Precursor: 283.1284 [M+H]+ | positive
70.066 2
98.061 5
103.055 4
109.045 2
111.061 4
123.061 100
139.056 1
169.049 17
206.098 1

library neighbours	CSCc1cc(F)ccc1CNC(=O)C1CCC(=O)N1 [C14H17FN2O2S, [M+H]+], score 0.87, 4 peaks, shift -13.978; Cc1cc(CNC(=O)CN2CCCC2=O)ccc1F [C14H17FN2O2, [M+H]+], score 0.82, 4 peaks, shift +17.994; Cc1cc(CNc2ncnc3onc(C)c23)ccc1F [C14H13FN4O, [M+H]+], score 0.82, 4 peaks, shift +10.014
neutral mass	282.1202
formula	C14H19FN2OS
precursor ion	C14H20FN2OS+
fragments	169.049 C9H10FS+; 123.061 C8H8F+; 111.061 C7H8F+; 103.055 C8H7+; 98.061 C5H8NO+
diagnostic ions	70.066 = pyrrolinium (proline/pyrrolidine immonium)
groups	amide, secondary amine, thioether, benzene ring, pyrrolidine, aryl fluoride
smiles	CSCc1cc(F)ccc1CNC(=O)C1CCNC1
instrument	Bruker timsTOF Pro 2
collision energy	40 eV
ccs	169.5
